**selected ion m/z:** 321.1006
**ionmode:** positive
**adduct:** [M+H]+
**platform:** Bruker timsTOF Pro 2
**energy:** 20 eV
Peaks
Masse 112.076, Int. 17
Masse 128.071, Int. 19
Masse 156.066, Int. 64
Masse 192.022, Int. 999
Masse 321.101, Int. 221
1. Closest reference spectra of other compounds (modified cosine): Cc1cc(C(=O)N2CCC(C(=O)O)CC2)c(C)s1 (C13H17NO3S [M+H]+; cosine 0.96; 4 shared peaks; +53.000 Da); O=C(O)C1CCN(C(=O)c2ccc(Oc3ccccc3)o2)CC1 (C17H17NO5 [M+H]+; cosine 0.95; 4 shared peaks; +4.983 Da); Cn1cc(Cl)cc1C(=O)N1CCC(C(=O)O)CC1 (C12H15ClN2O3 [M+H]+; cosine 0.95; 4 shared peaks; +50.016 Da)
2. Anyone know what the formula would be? C16H17ClN2O3
3. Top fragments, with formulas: 192.022 C10H7ClNO+, 156.066 C7H10NO3+
4. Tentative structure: Cn1c(C(=O)N2CCC(C(=O)O)CC2)c(Cl)c2ccccc21
